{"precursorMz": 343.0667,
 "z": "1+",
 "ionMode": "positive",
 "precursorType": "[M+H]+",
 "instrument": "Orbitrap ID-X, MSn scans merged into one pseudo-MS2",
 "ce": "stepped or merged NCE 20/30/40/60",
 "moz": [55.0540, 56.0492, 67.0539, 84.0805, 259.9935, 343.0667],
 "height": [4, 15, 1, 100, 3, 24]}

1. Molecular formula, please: C14H19IN2
2. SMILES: Ic1cccc2c1CCN(C1CCCNC1)C2
